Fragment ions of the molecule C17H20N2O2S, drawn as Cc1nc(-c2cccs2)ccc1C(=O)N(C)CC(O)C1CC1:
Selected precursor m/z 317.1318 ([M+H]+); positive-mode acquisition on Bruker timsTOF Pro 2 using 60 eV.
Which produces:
strong (>30%): 147.0269 174.0377 [C10H8NS+] 173.0300 [C10H7NS+]
medium (5-30%): 130.0654 141.0572 140.0500 133.0109 121.0112 103.0546 202.0325 [C11H8NOS+] 149.0242 134.0181
weak (<5%): 159.0146 [C9H5NS+] 115.0542 122.0188 110.0065 172.0217 [C10H6NS+] 117.0578 91.0420 [C6H5N+]
